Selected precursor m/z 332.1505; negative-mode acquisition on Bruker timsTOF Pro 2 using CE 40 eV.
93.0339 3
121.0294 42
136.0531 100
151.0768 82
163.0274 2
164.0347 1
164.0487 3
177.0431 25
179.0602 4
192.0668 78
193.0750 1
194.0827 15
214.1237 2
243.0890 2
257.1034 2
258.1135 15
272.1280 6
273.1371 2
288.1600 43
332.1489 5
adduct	[M-H]-
formula	C18H23NO5
fragments	288.1600 C17H22NO3-, 192.0668 C10H10NO3-, 151.0768 C9H11O2-, 136.0531 C8H8O2-, 121.0294 C7H5O2-
neutral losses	CO2 (carbon dioxide) to 288.1600
smiles	O(C)c1cc(C)c(C(=O)N2CC3CCCC3(C(=O)O)C2)cc1OC
